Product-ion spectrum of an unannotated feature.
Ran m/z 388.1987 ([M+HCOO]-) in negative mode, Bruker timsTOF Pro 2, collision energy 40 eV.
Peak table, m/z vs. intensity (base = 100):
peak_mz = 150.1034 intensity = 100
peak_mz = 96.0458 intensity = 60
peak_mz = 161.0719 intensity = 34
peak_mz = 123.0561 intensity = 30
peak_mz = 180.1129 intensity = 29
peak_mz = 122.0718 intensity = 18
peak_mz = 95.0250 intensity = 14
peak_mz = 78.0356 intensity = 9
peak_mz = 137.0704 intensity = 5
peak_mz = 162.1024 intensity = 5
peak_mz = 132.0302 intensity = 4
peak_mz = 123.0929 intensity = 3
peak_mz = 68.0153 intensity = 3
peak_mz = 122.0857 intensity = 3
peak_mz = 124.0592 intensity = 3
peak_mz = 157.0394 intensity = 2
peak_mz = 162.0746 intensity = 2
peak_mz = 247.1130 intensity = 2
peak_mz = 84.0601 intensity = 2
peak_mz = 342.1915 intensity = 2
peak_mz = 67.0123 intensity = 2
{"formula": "C18H25N5O2", "groups": "urea, pyridine, morpholine, pyrazole", "name": "2-(1-ethyl-1H-pyrazol-4-yl)-N-[1-(pyridin-4-yl)propyl]morpholine-4-carboxamide", "smiles": "C1CN(C(=O)NC(CC)c2ccncc2)CC(c2cnn(CC)c2)O1"}
